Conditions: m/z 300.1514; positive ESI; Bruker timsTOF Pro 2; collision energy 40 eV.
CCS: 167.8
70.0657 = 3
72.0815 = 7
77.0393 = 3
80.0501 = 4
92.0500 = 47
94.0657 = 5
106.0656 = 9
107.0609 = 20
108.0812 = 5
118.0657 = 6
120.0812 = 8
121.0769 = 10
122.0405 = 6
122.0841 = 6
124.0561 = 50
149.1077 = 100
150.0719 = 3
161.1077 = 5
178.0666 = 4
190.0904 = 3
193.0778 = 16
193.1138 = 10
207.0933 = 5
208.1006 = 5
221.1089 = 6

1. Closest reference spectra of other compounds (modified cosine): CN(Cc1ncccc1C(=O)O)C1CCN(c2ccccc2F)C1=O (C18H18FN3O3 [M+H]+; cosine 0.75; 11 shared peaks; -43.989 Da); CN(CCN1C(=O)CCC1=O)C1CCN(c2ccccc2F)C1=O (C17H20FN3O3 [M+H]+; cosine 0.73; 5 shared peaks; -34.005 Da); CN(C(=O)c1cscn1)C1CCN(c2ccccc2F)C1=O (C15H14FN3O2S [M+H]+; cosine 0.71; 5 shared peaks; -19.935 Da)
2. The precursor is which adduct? [M+H]+
3. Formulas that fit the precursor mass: C17H18FN3O (+2.5 ppm), C9H25N5O2S2 (-2.8 ppm), C14H22FN3OS (-8.8 ppm); 25 CHNOPSFCl formulas within 10 ppm
4. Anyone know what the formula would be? C17H18FN3O
5. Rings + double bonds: 10
6. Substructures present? lactam, tertiary amine, benzene ring, pyridine, aryl fluoride
7. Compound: 1-(2-fluorophenyl)-3-{methyl[(pyridin-2-yl)methyl]amino}pyrrolidin-2-one
8. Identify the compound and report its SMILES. n1ccccc1CN(C)C1CCN(c2ccccc2F)C1=O
